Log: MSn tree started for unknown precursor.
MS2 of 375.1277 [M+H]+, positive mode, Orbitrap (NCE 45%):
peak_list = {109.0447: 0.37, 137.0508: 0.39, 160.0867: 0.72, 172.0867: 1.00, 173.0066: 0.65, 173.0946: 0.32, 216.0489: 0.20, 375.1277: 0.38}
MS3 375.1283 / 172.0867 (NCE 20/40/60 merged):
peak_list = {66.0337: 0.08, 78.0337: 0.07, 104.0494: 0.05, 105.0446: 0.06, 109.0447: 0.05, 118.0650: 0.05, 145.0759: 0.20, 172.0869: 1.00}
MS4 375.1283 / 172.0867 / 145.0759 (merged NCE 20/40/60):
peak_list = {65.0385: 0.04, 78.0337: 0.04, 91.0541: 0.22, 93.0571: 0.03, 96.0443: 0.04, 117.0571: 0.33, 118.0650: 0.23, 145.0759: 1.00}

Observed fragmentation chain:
C18H20FN4O2S+, minus C8H10FNO2S gives C10H10N3+, minus CHN gives C9H9N2+
Question: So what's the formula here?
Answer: C18H19FN4O2S
Question: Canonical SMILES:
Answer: Cc1cc(F)ccc1S(=O)(=O)NCCn1nc(-c2cccnc2)cc1C
